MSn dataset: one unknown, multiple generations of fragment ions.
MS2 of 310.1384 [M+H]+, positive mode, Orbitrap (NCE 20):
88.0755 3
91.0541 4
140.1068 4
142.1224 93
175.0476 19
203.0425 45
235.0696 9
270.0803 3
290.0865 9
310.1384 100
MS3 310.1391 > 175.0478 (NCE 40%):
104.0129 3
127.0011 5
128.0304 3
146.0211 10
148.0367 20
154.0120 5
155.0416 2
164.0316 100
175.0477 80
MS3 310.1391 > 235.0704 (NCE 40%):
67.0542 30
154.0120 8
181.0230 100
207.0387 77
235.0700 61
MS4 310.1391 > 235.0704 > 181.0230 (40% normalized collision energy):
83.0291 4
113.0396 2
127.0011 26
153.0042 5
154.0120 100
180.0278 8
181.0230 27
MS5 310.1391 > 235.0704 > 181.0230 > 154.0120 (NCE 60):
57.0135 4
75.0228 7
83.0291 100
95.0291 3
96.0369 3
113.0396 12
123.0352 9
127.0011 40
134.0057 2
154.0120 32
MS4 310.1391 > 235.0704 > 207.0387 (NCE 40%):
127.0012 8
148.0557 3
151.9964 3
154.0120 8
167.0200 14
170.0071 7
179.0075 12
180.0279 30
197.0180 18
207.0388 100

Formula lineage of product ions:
C15H21FN3OS+ -(C3H9NO)-> C12H12FN2S+ -(C4H6)-> C8H6FN2S+ -(CHN)-> C7H5FNS+
C15H21FN3OS+ -(C3H9NO)-> C12H12FN2S+ -(C2H4)-> C10H8FN2S+
Question: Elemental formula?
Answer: C15H20FN3OS
Question: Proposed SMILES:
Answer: COCCN1CCC(Nc2nc3cccc(F)c3s2)CC1
